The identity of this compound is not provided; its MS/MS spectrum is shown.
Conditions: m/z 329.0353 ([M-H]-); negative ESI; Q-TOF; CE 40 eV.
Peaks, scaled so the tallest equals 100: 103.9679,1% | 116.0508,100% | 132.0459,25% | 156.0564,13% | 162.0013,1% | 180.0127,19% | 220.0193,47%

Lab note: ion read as [M-H]-, so M = 329.0353 + 1.0073 = 330.0426 Da.
Taking C14H10N4O4S from the 102 candidates at 10 ppm (+0.9 ppm error, RDBE 12).
Breaking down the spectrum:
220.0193 C9H6N3O2S-, loss of C5H3NO2
180.0127 C8H6NO2S-, loss of C6H3N3O2
116.0508 C8H6N-, loss of C6H3N3O4S
Here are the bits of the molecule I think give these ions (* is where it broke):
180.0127 *S(=O)(=O)c1ccc(C#N)cc1C
116.0508 *c1ccc(C#N)cc1C
The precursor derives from 4-cyano-N-[5-(furan-2-yl)-1,3,4-oxadiazol-2-yl]-2-methylbenzene-1-sulfonamide (C14H10N4O4S), SMILES Cc1cc(C#N)ccc1S(=O)(=O)Nc1nnc(-c2ccco2)o1.
